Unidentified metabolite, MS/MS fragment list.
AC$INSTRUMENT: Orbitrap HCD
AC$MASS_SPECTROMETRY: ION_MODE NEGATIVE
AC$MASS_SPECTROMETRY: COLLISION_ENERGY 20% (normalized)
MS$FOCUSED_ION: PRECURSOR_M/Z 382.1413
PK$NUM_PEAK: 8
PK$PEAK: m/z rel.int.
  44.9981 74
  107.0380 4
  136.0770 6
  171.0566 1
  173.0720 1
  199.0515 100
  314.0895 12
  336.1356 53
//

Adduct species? [M+HCOO]-
State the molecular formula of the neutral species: C19H19N3O3
What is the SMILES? c1(-c2cc(CNC(=O)Nc3ccc(OCC)cc3)ccn2)ccco1
